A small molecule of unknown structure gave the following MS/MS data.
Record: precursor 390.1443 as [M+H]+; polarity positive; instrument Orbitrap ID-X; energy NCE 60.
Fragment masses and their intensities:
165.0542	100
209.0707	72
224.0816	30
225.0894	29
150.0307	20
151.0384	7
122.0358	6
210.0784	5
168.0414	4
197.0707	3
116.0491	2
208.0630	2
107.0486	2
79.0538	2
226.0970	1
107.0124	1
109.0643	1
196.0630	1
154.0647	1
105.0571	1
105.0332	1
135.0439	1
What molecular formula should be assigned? C22H19N3O4. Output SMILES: COc1cccc(OC)c1C(=O)NCc1ccc(-c2nc3ncccc3o2)cc1. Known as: 2,6-dimethoxy-N-(4-[1,3]oxazolo[4,5-b]pyridin-2-ylbenzyl)benzamide.
